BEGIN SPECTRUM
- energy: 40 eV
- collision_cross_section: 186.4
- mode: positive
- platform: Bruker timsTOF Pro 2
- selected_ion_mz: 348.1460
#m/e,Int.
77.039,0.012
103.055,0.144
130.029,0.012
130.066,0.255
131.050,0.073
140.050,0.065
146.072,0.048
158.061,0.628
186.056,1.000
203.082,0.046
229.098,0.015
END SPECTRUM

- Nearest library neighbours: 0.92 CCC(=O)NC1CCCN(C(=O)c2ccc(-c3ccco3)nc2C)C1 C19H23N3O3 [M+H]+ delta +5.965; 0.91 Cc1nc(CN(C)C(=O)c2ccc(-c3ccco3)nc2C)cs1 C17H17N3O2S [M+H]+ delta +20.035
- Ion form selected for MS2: [M+H]+
- Neutral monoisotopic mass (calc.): 347.1382
- Formula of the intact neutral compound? C19H17N5O2
- Which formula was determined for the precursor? C19H18N5O2+
- Peak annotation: 203.082 C11H11N2O2+; 186.056 C11H8NO2+; 158.061 C10H8NO+; 146.072 C8H8N3+; 140.050 C10H6N+; 130.066 C9H8N+
- Key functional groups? amide, nitrile, pyridine, furan
- Assigned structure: Cc1nc(-c2ccco2)ccc1C(=O)NCCNc1ncccc1C#N
- Common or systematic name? N-{2-[(3-cyanopyridin-2-yl)amino]ethyl}-6-(furan-2-yl)-2-methylpyridine-3-carboxamide
